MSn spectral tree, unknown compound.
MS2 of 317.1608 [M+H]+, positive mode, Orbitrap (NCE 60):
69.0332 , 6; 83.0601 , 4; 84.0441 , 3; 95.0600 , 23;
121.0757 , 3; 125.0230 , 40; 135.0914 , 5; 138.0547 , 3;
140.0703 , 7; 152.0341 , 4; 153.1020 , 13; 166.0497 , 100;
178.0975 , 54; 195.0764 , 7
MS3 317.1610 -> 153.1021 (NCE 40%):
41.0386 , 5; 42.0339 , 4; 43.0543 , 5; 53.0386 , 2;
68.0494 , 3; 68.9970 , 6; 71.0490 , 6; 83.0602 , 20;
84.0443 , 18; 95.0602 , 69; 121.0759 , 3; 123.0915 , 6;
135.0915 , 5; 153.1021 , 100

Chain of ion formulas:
C16H21N4O3+ -(C8H8N2O2)-> C8H13N2O+
- what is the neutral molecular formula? C16H20N4O3
- Elucidated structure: COc1cc(=O)n(C)cc1C(=O)N1CC(Cn2cc(C)cn2)C1
